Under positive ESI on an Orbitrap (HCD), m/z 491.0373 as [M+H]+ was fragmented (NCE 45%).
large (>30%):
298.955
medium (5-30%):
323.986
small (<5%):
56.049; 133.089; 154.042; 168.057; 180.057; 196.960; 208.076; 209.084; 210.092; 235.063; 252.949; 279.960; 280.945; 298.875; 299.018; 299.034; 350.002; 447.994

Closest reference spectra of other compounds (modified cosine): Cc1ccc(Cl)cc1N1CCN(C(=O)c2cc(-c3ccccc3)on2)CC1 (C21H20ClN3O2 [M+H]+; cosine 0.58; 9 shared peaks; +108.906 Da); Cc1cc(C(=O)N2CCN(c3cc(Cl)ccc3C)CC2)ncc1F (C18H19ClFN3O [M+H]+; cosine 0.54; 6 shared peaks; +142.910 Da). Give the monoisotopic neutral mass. 490.0295. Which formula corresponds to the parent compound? C22H20BrClN2O4. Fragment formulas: 323.986 C13H11BrNO4+; 209.084 C11H14ClN2+; 168.057 C9H11ClN+. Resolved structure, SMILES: COc1cc(Br)cc2cc(C(=O)N3CCN(c4ccc(C)c(Cl)c4)CC3)c(=O)oc12.
